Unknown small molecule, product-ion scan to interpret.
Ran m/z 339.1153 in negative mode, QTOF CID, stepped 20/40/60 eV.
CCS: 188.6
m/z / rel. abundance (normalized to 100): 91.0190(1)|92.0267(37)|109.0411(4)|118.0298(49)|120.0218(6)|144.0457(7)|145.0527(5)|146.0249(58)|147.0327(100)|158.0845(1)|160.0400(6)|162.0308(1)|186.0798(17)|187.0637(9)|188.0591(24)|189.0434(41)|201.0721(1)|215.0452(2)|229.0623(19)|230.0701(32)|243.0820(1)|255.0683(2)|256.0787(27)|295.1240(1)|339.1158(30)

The [M-H]- assignment implies a neutral mass of 339.1153 + 1.0073 = 340.1226 Da.
Formula: C19H17FN2O3, +0.8 ppm, RDBE 12 (one of 71 candidates at 10 ppm).
Which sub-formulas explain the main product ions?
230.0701 C12H10N2O3-, loss of C7H6F
229.0623 C12H9N2O3-, loss of C7H7F
188.0591 C10H8N2O2-, loss of C9H8FO
186.0798 C11H10N2O-, loss of C8H6FO2
147.0327 C8H5NO2-, loss of C11H11FNO
146.0249 C8H4NO2-, loss of C11H12FNO
120.0218 C7H4O2-, loss of C12H12FN2O
118.0298 C7H4NO-, loss of C12H12FNO2
92.0267 C6H4O-, loss of C13H12FN2O2
ID: Cc1noc(C)c1NC(=O)c1cccc(OCc2ccc(F)cc2)c1  FORMULA: C19H17FN2O3
